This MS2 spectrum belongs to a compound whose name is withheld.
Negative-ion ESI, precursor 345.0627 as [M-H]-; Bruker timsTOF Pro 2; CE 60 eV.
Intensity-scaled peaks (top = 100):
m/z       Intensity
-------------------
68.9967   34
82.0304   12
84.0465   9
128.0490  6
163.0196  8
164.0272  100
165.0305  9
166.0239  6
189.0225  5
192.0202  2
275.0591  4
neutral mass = 346.0696
precursor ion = C15H13ClF3N2O2-
fragments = 189.0225 C10H6ClN2-, 164.0272 C9H7ClN-, 128.0490 C9H6N-, 84.0465 C4H6NO-, 68.9967 CF3-
formula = C15H14ClF3N2O2
name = 1-(5-chloro-2-methyl-1H-indole-3-carbonyl)-3-(trifluoromethyl)pyrrolidin-3-ol
smiles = Cc1[nH]c2ccc(Cl)cc2c1C(=O)N1CCC(O)(C(F)(F)F)C1
